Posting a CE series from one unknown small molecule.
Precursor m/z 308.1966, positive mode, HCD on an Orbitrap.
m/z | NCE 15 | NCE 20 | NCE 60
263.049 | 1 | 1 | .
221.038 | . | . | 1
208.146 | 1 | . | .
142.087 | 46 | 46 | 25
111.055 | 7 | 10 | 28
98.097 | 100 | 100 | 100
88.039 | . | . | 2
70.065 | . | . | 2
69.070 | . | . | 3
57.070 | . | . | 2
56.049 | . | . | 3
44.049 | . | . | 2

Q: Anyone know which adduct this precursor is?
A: [M+H]+
Q: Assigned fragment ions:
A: 142.087 C7H12NO2+, 111.055 C5H7N2O+, 98.097 C6H12N+
Q: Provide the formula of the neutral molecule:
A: C16H25N3O3
Q: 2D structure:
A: Cc1ccc(OCC2CCN(C(=O)OC(C)(C)C)CC2)nn1
